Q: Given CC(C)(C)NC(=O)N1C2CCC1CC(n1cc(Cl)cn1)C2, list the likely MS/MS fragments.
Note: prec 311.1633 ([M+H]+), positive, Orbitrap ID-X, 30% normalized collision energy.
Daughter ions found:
  (255.101) 89 "C11H16ClN4O+"
  (238.074) 999 "C11H13ClN3O+"
  (212.095) 731 "C10H15ClN3+"
  (110.096) 730 "C7H12N+"
  (103.006) 21 "C3H4ClN2+"
  (93.070) 108 "C7H9+"
